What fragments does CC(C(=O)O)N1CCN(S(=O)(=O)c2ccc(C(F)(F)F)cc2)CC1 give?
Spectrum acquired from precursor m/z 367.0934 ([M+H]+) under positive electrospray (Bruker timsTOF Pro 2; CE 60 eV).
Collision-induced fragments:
70.0660; 7
72.0818; 10
83.0611; 3
84.0692; 8
84.0814; 23
88.0763; 9
97.0768; 21
99.0920; 3
111.0924; 8
113.1081; 100
116.0715; 8
145.0269; 4
CCS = 180.5
